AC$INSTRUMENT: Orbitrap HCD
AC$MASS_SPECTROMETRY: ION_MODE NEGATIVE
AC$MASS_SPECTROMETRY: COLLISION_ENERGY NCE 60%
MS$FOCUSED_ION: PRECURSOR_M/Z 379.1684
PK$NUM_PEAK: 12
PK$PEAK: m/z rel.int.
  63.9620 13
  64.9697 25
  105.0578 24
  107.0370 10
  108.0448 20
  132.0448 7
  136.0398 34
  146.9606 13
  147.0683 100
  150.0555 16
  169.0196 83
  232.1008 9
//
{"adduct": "[M-H]-", "formula": "C19H28N2O4S", "smiles": "CC(=O)Nc1cc(S(=O)(=O)N2CCCC(CC3CCOC3)C2)ccc1C"}
